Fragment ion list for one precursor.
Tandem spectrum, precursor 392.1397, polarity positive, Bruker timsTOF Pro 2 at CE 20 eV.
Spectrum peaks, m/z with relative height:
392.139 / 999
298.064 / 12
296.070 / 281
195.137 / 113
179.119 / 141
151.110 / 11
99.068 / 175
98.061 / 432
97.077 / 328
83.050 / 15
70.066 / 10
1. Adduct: [M+H]+
2. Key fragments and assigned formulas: 296.070 C12H14N3O4S+, 98.061 C5H8NO+, 97.077 C5H9N2+
3. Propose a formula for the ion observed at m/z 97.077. C5H9N2+
4. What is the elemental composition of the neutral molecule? C17H21N5O4S
5. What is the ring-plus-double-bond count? 10
6. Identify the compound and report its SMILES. CCn1cc(C2OCCCC2NS(=O)(=O)c2cnc3onc(C)c3c2)cn1
